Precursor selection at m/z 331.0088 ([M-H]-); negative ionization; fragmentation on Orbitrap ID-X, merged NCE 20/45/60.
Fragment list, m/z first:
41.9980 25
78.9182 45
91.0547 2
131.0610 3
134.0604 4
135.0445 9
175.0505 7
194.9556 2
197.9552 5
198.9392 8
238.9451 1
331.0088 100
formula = C15H13BrN2O2
smiles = Cc1cccc(C(=O)NNC(=O)c2cccc(Br)c2)c1
